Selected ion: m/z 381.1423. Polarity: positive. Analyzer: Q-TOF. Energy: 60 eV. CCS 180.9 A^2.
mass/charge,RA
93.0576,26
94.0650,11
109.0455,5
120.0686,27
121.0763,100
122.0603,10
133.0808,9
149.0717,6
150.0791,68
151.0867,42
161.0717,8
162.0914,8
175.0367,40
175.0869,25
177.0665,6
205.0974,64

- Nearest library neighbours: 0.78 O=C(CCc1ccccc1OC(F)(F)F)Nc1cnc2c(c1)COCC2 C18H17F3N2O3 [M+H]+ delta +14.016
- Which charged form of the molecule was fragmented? [M+H]+
- Candidate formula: C19H19F3N2O3
- Which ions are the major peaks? 162.0914 C10H12NO+; 151.0867 C8H11N2O+; 122.0603 C7H8NO+; 121.0763 C7H9N2+; 120.0686 C7H8N2+; 94.0650 C6H8N+; 93.0576 C6H7N+
- Predicted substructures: amide, benzene ring, pyridine, trifluoromethyl
- Canonical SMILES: CC(Cc1ccc(OC(F)(F)F)cc1)C(=O)Nc1cnc2c(c1)COCC2
